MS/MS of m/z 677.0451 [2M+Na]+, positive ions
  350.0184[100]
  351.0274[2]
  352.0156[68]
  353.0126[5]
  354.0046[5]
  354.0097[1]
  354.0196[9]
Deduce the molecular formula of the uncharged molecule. C12H11Cl2N5O2. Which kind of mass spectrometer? Bruker timsTOF Pro 2. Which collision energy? stepped 20/40/60 eV. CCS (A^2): 249.0.
